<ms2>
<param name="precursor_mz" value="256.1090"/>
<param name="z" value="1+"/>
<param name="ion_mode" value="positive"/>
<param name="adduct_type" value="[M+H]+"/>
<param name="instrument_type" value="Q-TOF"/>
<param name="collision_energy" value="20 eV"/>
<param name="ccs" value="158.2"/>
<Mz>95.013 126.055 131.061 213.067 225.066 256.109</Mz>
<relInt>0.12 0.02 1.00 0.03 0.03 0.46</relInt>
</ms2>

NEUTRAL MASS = 255.1008
FORMULA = C14H13N3O2
FRAGMENTS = 131.061 C8H7N2+; 95.013 C5H3O2+
SMILES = CN(Cc1nc2ccccc2[nH]1)C(=O)c1ccoc1
NAME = N-[(1H-1,3-benzodiazol-2-yl)methyl]-N-methylfuran-3-carboxamide
